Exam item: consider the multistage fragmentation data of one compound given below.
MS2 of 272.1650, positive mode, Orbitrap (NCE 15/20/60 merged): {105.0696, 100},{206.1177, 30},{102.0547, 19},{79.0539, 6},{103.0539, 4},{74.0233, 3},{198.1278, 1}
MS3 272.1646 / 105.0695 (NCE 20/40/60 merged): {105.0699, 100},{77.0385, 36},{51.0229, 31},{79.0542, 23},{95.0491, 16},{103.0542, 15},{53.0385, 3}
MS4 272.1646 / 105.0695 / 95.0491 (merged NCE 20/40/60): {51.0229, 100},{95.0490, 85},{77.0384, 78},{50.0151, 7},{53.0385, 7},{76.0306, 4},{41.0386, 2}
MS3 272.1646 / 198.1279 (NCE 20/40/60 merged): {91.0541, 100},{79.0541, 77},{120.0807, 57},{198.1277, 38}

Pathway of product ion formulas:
C17H22NO2+, minus C9H13NO2 gives C8H9+
C17H22NO2+, minus C3H6O2 gives C14H16N+
ADDUCT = [M+H]+
FORMULA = C17H21NO2
SMILES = CCOC(=O)C1C2C=CC(C2)N1C(C)c1ccccc1
